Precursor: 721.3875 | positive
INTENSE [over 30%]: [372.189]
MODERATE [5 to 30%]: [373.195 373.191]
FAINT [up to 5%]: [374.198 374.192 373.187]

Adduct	[2M+Na]+
Formula	C18H27N3O4
Fragments	372.189 C18H27N3NaO4+
Instrument	Bruker timsTOF Pro 2
Collision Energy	20 eV
Ccs	266.7
